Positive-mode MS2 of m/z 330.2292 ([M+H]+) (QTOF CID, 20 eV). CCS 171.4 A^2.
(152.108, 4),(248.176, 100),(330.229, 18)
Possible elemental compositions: C18H27N5O (+1.1 ppm), C15H28FN5O2 (-2.4 ppm), C13H27F4N5 (+5.1 ppm), C12H29F2N5O3 (-5.8 ppm), C18H32FNOS (+9.3 ppm); 12 CHNOPSFCl formulas within 10 ppm. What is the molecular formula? C18H27N5O. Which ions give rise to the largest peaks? 248.176 C14H22N3O+; 152.108 C9H14NO+. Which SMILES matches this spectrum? Cc1cc(C)n(CC2CCCN2C(=O)CCCn2ccnc2C)n1. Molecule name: 1-{2-[(3,5-dimethyl-1H-pyrazol-1-yl)methyl]pyrrolidin-1-yl}-4-(2-methyl-1H-imidazol-1-yl)butan-1-one.
